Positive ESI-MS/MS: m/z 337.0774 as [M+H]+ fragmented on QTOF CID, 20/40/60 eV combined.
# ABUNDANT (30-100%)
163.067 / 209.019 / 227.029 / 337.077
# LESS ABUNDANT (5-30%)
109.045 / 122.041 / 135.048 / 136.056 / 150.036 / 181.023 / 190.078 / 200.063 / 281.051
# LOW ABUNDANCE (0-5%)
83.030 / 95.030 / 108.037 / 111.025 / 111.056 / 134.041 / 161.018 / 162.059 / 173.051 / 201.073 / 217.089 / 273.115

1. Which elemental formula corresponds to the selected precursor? C14H14FN4O3S+
2. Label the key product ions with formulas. 227.029 C9H8FN2O2S+, 209.019 C9H6FN2OS+, 163.067 C9H8FN2+
3. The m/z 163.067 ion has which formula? C9H8FN2+
4. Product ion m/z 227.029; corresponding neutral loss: C5H6N2O
5. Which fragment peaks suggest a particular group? 109.045 = fluorobenzyl
6. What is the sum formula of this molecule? C14H13FN4O3S
7. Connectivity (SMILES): CCc1nc(CS(=O)(=O)c2nccn2-c2cccc(F)c2)no1
